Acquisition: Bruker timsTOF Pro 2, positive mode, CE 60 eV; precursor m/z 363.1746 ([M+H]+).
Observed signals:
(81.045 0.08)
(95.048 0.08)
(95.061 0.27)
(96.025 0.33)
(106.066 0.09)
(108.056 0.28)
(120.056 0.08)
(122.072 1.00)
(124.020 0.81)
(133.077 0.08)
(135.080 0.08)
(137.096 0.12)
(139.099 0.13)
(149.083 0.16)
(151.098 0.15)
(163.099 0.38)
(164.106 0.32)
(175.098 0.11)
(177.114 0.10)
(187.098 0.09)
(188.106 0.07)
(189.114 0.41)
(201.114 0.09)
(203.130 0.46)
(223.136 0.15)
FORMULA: C17H20F2N6O
SMILES: C1C(F)CC(CNC(=O)c2ccncc2F)N1c1ccnc(N(C)C)n1
